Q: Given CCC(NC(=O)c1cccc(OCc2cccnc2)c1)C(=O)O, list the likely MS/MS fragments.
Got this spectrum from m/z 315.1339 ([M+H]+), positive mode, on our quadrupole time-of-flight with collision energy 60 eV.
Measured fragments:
m/z = 92.0505 93.0581 154.0662 156.0817 128.0608 129.0702 167.0737 130.0668
int = 100 35 22 14 12 6 6 6
ann = [C6H6N+] [C6H7N+] [C11H8N+] [C11H10N+] - - [C12H9N+] [C9H8N+]
CCS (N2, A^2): 168.3
